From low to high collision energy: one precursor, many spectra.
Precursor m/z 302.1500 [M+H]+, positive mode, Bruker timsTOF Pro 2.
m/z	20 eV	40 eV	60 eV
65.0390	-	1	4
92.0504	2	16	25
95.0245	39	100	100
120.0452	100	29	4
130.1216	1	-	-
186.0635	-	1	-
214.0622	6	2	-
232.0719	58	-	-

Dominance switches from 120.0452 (C7H6NO+) to 95.0245 (C4H3N2O+) across the collision energy range.
Fragment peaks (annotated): 232.0719 C11H10N3O3+, 120.0452 C7H6NO+, 95.0245 C4H3N2O+, 92.0504 C6H6N+. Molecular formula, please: C16H19N3O3. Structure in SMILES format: CCC(CC)n1nccc1C(=O)Nc1cccc(C(=O)O)c1.
